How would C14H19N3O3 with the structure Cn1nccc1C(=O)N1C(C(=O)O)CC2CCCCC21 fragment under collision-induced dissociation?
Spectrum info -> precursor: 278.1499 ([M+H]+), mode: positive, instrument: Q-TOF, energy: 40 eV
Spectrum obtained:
[79.0557, 5]  [81.0711, 5]  [83.0618, 11]  [95.0864, 2]  [107.0867, 5]  [109.0408, 100]  [109.1022, 2]  [122.0975, 4]  [124.1127, 9]  [138.0674, 2]  [150.0921, 7]  [152.0831, 2]  [168.1028, 3]  [232.1453, 5]  [234.1610, 4]  [278.1508, 6]
